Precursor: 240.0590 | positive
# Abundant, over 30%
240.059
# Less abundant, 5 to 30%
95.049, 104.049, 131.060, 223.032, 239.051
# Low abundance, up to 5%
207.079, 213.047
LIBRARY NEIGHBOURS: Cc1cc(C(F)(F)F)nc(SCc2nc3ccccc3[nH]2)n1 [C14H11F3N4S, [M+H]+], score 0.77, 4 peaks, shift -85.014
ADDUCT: [M+H-H2O]+
FORMULA: C13H11N3OS
PRECURSOR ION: C13H10N3S+
FRAGMENTS: 239.051 C13H9N3S+, 223.032 C13H7N2S+, 131.060 C8H7N2+
NAME: (1Z)-2-(1H-benzimidazol-2-yl)-1-thien-2-ylethanone oxime
SMILES: ON=C(Cc1nc2ccccc2[nH]1)c1cccs1
INSTRUMENT: Orbitrap ID-X
COLLISION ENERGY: NCE 20/60/75 merged
